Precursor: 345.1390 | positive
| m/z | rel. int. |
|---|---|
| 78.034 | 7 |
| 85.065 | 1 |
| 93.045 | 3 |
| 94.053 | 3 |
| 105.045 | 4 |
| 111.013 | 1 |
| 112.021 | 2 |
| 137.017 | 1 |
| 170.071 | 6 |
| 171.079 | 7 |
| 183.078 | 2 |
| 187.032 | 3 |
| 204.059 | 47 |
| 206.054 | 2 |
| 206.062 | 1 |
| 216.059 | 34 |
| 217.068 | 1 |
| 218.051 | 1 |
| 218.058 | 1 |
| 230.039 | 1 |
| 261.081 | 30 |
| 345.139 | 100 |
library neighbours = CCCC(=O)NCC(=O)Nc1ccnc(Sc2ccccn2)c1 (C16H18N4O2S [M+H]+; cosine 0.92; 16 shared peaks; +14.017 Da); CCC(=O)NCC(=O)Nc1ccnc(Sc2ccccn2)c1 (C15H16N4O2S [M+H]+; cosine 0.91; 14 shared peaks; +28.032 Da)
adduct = [M+H]+
candidate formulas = C22H17FN2O (-2.2 ppm), C17H26ClO3P (+2.7 ppm), C17H20N4O2S (+3.0 ppm); 71 CHNOPSFCl formulas within 10 ppm
formula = C17H20N4O2S
fragments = 261.081 C12H13N4OS+; 216.059 C11H10N3S+; 204.059 C10H10N3S+
groups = amide; pyridine
smiles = CCC(C)C(=O)NCC(=O)Nc1ccnc(Sc2ccccn2)c1
instrument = Bruker timsTOF Pro 2
collision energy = 20/40/60 eV combined
ccs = 187.3
